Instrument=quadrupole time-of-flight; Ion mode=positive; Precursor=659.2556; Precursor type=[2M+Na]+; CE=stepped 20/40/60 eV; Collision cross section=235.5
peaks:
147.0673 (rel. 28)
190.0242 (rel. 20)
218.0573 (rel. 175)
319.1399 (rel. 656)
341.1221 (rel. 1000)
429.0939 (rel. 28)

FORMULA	C15H18N4O4
GROUPS	amide; pyridine; pyrimidine
SMILES	C1(CNC(=O)c2cnc3c(c2)c(=O)[nH]c(=O)n3CC)CCOC1
